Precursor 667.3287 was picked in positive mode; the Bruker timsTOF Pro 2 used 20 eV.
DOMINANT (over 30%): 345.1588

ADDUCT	[2M+Na]+
FORMULA	C17H23FN2O3
PRECURSOR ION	C34H46F2N4NaO6+
FRAGMENTS	345.1588 C17H23FN2NaO3+
